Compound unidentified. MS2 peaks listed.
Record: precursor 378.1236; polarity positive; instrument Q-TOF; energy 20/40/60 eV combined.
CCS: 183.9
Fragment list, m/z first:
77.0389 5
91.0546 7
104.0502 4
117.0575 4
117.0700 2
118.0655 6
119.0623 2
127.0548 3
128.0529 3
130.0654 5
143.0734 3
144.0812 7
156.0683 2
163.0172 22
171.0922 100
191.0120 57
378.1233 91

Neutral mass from [M+H]+: 378.1236 - 1.0073 = 377.1163 Da.
Formula: C19H15F4N3O, +3.2 ppm, RDBE 12 (one of 116 candidates at 10 ppm).
Explained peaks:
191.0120 C8H3F4O+, loss of C11H13N3
171.0922 C11H11N2+, loss of C8H5F4NO
163.0172 C7H3F4+, loss of C12H13N3O
77.0389 C6H5+, loss of C13H11F4N3O; phenyl
Which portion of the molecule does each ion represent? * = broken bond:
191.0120 *C(=O)c1cccc(C(F)(F)F)c1F
171.0922 *CCc1ccn(-c2ccccc2)n1
163.0172 *c1cccc(C(F)(F)F)c1F
77.0389 *c1ccccc1
Verdict: O=C(NCCc1ccn(-c2ccccc2)n1)c1cccc(C(F)(F)F)c1F (formula C19H15F4N3O).
